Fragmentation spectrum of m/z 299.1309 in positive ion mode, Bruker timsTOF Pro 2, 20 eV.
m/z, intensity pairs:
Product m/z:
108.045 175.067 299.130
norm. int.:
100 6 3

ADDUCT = [M+H]+
CANDIDATE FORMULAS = C16H15FN4O (+2.1 ppm), C8H19FN6O3S (+4.3 ppm), C10H20ClFN4O3 (+9.5 ppm); 32 CHNOPSFCl formulas within 10 ppm
FORMULA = C16H15FN4O
FRAGMENTS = 175.067 C10H8FN2+, 108.045 C6H6NO+
GROUPS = amide, benzene ring, pyrazole, aryl fluoride
SMILES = Cc1[nH]ccc1C(=O)NCc1ccn(-c2ccc(F)cc2)n1
